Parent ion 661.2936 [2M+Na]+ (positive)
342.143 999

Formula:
C16H21N3O4
Assigned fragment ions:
342.143 C16H21N3NaO4+
What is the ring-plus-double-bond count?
8
Which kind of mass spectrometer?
Bruker timsTOF Pro 2
Energy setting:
40 eV
Collision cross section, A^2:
245.6
